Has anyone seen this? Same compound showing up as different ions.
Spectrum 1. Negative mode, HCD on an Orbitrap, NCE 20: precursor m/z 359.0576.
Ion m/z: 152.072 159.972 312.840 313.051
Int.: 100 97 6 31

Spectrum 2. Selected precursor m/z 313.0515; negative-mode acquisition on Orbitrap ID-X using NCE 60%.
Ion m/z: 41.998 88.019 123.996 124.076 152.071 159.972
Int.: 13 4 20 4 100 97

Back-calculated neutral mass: 314.0594 from 359.0576 as [M+HCOO]-; 314.0588 from 313.0515 as [M-H]-.
{"formula": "C14H16Cl2N2O2", "fragments": "from the [M+HCOO]- precursor, 313.051 C14H15Cl2N2O2-; 159.972 C6H4Cl2N-; 152.072 C8H10NO2-", "smiles": "NC(=O)C1CCCCC1C(=O)Nc1ccc(Cl)c(Cl)c1", "name": "Lu AF21934"}
